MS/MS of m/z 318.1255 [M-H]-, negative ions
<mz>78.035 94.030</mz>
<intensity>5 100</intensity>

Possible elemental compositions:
C11H19ClFN7O (+1.3 ppm), C19H17N3O2 (+2.2 ppm), C8H20ClF2N7O2 (-2.3 ppm), C10H24Cl2FN5O (-4.4 ppm); 43 CHNOPSFCl formulas within 10 ppm
Suggest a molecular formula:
C19H17N3O2
Assign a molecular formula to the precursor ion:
C19H16N3O2-
Peak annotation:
94.030 C5H4NO-, 78.035 C5H4N-
Functional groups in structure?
amide; benzene ring; pyridine
Output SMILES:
O=C(NC(Cn1ccccc1=O)c1ccccc1)c1ccncc1
State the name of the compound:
N-[2-(2-oxo-1,2-dihydropyridin-1-yl)-1-phenylethyl]pyridine-4-carboxamide
Which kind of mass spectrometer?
Bruker timsTOF Pro 2
Collision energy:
60 eV
CCS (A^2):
177.2
